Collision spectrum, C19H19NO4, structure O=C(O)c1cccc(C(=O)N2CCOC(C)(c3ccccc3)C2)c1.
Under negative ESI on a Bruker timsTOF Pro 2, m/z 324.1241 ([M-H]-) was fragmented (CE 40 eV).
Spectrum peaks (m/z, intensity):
LARGE (>30%): 77.039 [C6H5-] 121.030 [C7H5O2-] 133.066 [C9H9O-]
MEDIUM (5-30%): 119.051 [C8H7O-] 146.061 [C9H8NO-] 236.108 [C16H14NO-]
SMALL (<5%): 130.067 [C9H8N-] 142.066 [C10H8N-] 158.061 [C10H8NO-]
CCS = 191.2
